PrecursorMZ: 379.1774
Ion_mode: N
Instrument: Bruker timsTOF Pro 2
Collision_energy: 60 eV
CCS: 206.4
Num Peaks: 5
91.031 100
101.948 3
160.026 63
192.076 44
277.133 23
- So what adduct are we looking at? [M-H]-
- Calc. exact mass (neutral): 380.1848
- What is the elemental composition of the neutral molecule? C21H24N4O3
- Main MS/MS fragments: 91.031 C5H3N2-
- From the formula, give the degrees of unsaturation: 12
- Top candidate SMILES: COc1ccc(Cn2ncc(C)c2NC(=O)c2cccn2C2CC2)cc1OC
